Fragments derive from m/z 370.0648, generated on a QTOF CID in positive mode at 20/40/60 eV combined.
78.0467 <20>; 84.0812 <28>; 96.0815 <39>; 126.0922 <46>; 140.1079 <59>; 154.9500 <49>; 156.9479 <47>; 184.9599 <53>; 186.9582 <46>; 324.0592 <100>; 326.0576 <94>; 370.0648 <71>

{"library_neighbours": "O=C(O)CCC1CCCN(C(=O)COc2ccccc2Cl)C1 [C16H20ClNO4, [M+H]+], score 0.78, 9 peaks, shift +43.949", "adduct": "[M+H]+", "formula": "C16H20BrNO4", "smiles": "C(Oc1cccc(Br)c1)C(=O)N1CCCC(CCC(=O)O)C1"}
